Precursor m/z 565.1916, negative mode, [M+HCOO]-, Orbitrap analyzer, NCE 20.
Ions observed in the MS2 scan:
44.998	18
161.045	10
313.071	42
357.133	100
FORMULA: C26H32O11
RDBE: 11
NAME: Epipinoresinol-4'-O-|A-D-glucoside
SMILES: COc1cc(C2OCC3C(c4ccc(OC5OC(CO)C(O)C(O)C5O)c(OC)c4)OCC23)ccc1O
